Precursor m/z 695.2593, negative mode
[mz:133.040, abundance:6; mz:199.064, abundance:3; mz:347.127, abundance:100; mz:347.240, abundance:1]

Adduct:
[2M-H]-
Molecular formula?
C18H16N6O2
Functional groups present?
methoxy, benzene ring
Known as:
3-(3-methoxyphenyl)-N-{[3-(4H-1,2,4-triazol-3-yl)phenyl]methyl}-1,2,4-oxadiazol-5-amine
Structure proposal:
COc1cccc(-c2noc(NCc3cccc(-c4nnc[nH]4)c3)n2)c1
Instrument:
Bruker timsTOF Pro 2
CE:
40 eV
CCS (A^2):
266.3
